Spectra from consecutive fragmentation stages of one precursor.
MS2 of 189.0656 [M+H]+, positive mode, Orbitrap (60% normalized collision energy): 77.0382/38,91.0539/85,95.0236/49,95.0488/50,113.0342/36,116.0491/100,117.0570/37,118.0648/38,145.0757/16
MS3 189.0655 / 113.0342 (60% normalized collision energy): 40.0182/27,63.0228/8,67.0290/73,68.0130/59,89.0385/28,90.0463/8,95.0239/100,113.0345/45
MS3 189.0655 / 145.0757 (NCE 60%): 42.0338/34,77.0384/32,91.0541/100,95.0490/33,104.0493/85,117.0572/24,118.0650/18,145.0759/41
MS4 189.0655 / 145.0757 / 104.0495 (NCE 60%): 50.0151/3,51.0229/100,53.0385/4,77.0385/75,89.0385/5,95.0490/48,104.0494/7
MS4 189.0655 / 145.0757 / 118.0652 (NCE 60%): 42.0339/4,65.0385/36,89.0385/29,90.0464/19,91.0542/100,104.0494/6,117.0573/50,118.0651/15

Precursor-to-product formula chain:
C10H9N2O2+, minus C6H4 gives C4H5N2O2+
C10H9N2O2+, minus CO2 gives C9H9N2+, minus C2H3N gives C7H6N+
C10H9N2O2+, minus CO2 gives C9H9N2+, minus CHN gives C8H8N+
Formula	C10H8N2O2
Smiles	O=C(O)c1cncn1-c1ccccc1
